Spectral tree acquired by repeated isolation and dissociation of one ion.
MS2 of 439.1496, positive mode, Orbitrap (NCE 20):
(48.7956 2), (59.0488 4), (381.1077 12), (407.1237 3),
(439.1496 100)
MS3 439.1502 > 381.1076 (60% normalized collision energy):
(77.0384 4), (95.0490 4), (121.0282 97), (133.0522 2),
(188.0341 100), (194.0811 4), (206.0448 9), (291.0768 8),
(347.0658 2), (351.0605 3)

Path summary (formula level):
C23H23N2O7+ -(C3H6O)-> C20H17N2O6+
adduct: [M+H]+
formula: C23H22N2O7
smiles: COCCn1c(-c2cc(OC)c(OC)c(OC)c2)nc2oc3ccccc3c(=O)c2c1=O
